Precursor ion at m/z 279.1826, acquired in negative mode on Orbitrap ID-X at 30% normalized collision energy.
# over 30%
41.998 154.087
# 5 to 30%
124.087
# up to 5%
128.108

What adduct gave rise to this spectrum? [M-H]-
MONOISOTOPIC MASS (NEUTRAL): 280.1899
Determine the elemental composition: C14H24N4O2
Determine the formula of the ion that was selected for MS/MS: C14H23N4O2-
Major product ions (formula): 154.087 C8H12NO2-; 128.108 C7H14NO-; 124.087 C6H10N3-; 41.998 CNO-
Groups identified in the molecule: alcohol, urea, pyrazole
Top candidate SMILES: CCc1nn(C)cc1NC(=O)NCC1(O)CCCCC1
Molecule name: 3-(3-ethyl-1-methyl-1H-pyrazol-4-yl)-1-[(1-hydroxycyclohexyl)methyl]urea
